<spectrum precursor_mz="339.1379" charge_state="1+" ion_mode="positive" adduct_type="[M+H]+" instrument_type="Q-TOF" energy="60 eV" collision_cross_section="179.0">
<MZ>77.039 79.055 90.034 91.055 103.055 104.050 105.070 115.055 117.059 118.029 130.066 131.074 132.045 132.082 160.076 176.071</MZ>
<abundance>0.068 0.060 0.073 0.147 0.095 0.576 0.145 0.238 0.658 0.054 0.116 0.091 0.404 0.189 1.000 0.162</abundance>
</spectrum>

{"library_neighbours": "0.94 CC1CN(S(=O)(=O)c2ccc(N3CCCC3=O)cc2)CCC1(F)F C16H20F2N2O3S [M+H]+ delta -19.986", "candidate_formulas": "C16H22N2O4S (+1.8 ppm), C14H24FO6P (+3.5 ppm), C15H27ClO4S (-3.7 ppm), C15H25F2O2PS (+7.5 ppm); 66 CHNOPSFCl formulas within 10 ppm", "formula": "C16H22N2O4S", "smiles": "S(=O)(=O)(c1ccc(N2CCCC2=O)cc1)N1CCCC(CO)C1"}
